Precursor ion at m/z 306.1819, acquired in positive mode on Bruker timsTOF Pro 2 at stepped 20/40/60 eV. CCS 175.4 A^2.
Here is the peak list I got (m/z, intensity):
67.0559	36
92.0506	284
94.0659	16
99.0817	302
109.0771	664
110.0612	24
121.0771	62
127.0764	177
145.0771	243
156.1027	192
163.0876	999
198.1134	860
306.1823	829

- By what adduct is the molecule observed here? [M+H]+
- What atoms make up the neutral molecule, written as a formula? C16H23N3O3
- What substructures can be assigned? amide; methoxy; pyridine
- Translate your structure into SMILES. O(C)CC1(C(=O)NCCC(=O)Nc2cccc(C)n2)CCC1
